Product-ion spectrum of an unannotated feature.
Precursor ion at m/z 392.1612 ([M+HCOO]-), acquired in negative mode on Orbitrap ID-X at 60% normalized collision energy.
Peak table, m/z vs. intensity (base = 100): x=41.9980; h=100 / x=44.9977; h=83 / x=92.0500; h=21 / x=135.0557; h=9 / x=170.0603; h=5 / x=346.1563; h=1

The [M+HCOO]- assignment implies a neutral mass of 392.1612 - 44.9982 = 347.1630 Da.
formula_candidates=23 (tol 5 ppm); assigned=C21H21N3O2; error=-1.1 ppm; rdbe=13
Breaking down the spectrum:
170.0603 C11H8NO-, loss of C11H14N2O3
135.0557 C7H7N2O-, loss of C15H15NO3
92.0500 C6H6N-, loss of C16H16N2O4
41.9980 CNO-, loss of C21H22N2O3; cyanate
Cleaved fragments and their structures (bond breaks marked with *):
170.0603 *NC(=O)c1cccc2ccccc12
135.0557 *NC(=O)c1ccc(C)nc1
92.0500 *c1ccc(C)nc1
Annotation: Cc1ccc(C(=O)NCCCNC(=O)c2cccc3ccccc23)cn1, C21H21N3O2
